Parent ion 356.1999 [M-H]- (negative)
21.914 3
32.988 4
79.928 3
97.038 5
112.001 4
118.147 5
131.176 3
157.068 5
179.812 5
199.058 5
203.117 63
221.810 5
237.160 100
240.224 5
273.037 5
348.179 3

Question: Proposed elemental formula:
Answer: C20H27N3O3
Question: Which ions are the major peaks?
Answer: 157.068 C11H9O-
Question: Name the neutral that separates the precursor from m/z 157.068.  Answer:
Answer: C9H17N3O2
Question: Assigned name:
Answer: 1-[2-(cyclobutylformamido)propanoyl]-N-phenylpiperidine-4-carboxamide
Question: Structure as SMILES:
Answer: c1ccc(NC(=O)C2CCN(C(=O)C(C)NC(=O)C3CCC3)CC2)cc1
Question: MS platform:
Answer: Bruker timsTOF Pro 2
Question: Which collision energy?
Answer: 40 eV
Question: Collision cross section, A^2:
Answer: 196.6
